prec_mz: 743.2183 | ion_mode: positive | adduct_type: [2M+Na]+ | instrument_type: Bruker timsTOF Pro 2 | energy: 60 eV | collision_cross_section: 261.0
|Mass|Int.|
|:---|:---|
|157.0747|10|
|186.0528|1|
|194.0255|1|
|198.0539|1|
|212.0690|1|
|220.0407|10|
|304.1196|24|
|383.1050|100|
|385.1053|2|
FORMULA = C18H20N2O4S
SMILES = CC(NC(=O)c1ccc2c(c1)COC2)c1ccccc1NS(C)(=O)=O
